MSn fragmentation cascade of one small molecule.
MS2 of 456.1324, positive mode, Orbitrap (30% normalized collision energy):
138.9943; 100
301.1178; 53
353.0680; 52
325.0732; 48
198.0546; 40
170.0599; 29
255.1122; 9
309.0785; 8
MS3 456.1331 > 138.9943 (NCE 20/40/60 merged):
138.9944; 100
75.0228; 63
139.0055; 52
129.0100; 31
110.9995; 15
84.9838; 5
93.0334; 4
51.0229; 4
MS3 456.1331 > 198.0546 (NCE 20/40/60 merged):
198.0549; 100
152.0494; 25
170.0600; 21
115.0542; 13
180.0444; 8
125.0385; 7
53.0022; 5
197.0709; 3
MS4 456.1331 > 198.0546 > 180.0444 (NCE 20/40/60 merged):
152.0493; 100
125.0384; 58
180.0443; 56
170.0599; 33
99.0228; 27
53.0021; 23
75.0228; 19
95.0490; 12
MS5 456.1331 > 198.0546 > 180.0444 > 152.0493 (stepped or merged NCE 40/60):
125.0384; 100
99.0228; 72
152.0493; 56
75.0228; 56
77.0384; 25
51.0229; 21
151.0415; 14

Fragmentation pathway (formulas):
C23H23ClN3O5+ -(C16H19N3O4)-> C7H4ClO+
C23H23ClN3O5+ -(C11H15ClN2O3)-> C12H8NO2+ -(H2O)-> C12H6NO+ -(CO)-> C11H6N+
Adduct: [M+H]+. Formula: C23H22ClN3O5. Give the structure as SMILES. CCC(NC(=O)C(Cc1cc(=O)[nH]c2ccccc12)NC(=O)c1ccc(Cl)cc1)C(=O)O.
